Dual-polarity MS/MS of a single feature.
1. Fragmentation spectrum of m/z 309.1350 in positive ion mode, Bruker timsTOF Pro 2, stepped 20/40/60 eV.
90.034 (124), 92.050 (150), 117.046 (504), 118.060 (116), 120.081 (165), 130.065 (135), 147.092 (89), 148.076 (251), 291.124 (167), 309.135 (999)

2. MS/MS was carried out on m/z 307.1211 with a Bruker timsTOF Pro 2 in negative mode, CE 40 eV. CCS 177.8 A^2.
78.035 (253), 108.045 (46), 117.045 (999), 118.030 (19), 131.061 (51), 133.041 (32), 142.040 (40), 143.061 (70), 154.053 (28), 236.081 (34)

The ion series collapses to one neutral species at 308.1277 from 309.1350 as [M+H]+; 308.1284 from 307.1211 as [M-H]-.
What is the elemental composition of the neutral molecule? C17H16N4O2. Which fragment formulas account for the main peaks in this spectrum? from the [M+H]+ precursor, 291.124 C17H15N4O+, 148.076 C9H10NO+, 120.081 C8H10N+, 117.046 C7H5N2+, 92.050 C6H6N+. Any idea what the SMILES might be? Cc1nc(C(=O)NC2CCOC2c2cccnc2)ccc1C#N.
